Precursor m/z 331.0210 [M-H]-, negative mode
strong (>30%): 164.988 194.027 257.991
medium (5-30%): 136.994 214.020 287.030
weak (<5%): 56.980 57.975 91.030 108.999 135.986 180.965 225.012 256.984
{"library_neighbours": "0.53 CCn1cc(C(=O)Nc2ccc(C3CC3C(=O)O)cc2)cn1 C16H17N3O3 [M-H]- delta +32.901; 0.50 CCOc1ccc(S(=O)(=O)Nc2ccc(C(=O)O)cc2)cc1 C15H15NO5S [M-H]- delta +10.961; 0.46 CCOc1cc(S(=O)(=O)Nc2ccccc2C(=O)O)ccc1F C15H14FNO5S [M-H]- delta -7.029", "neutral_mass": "332.0289", "formula": "C15H12N2O3S2", "neutral_losses": "CO2 (carbon dioxide) to 287.030", "groups": "carboxylic acid; benzene ring; pyridine; thiazole", "smiles": "CCOc1ccc2nc(Sc3ncccc3C(=O)O)sc2c1", "instrument": "Orbitrap ID-X, MSn scans merged into one pseudo-MS2", "collision_energy": "NCE 15/20/40/60 merged"}
